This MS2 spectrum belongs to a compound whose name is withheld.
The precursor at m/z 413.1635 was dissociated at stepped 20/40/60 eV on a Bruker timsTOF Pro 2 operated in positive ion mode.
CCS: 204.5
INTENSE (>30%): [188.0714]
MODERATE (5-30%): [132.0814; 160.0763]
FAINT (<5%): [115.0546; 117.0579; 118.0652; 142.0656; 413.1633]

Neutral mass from [M+H]+: 413.1635 - 1.0073 = 412.1562 Da.
Even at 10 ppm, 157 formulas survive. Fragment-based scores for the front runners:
C19H26FN2O5P -0.3 ppm, 100%
C18H22F2N4O5 +1.0 ppm, 100%
C13H20N10O6 -1.2 ppm, 100%
C21H24N4O3S -1.7 ppm, 100%
C23H25ClN2O3 +2.1 ppm, 100%
No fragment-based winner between C23H25ClN2O3 and C13H20N10O6; C23H25ClN2O3 is assigned (+2.1 ppm, RDBE 12).
Proposed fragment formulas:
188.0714 C11H10NO2+, loss of C12H16ClNO
160.0763 C10H10NO+, loss of C13H16ClNO2
132.0814 C9H10N+, loss of C14H16ClNO3
117.0579 C8H7N+, loss of C15H19ClNO3
Hit: N-{[4-(4-chlorophenyl)oxan-4-yl]methyl}-1-methyl-2-oxo-1,2,3,4-tetrahydroquinoline-6-carboxamide, C23H25ClN2O3, CN1C(=O)CCc2cc(C(=O)NCC3(c4ccc(Cl)cc4)CCOCC3)ccc21
